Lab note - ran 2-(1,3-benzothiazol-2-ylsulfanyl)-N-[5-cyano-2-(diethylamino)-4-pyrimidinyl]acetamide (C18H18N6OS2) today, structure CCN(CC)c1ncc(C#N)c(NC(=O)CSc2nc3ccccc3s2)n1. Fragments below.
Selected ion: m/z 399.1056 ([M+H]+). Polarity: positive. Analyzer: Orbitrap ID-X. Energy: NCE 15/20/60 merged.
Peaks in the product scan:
minor, below 5%: [44.979 136.062]
intermediate, 5-30%: [136.021 164.093 192.124]
dominant, above 30% of base peak: [179.994 207.989]
